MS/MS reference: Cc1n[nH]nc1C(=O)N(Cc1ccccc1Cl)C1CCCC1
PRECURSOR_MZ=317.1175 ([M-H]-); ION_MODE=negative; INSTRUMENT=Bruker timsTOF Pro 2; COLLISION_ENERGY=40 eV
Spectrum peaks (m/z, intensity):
65.999;100
109.028;76
109.079;10
119.059;3
122.061;4 [C7H8NO-]
144.046;6 [C9H6NO-]
161.002;5
169.041;56
184.064;98
212.068;6
249.056;57 [C11H10ClN4O-]
317.123;7
Ion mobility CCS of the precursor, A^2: 180.5
